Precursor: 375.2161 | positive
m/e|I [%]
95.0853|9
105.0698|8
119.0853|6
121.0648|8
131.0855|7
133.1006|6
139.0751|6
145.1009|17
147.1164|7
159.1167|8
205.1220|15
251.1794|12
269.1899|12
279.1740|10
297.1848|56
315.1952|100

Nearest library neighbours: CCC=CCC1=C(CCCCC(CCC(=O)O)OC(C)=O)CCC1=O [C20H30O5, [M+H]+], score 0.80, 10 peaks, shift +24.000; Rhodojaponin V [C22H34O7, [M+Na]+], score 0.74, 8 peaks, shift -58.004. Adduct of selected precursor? [M+H-H2O]+. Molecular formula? C22H32O6. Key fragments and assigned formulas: 315.1952 C20H27O3+; 297.1848 C20H25O2+; 279.1740 C20H23O+; 269.1899 C19H25O+; 251.1794 C19H23+; 205.1220 C13H17O2+; 145.1009 C11H13+; 95.0853 C7H11+. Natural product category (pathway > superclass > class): Terpenoids; Diterpenoids; Colensane and Clerodane diterpenoids. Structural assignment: CC(=O)OCC12CCC(C)C(C)(CCC3=CC(=O)OC3)C1CC(O)C=C2CO. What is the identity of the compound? Blinin. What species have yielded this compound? Eschenbachia blinii. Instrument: Orbitrap ID-X. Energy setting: 20% (normalized).
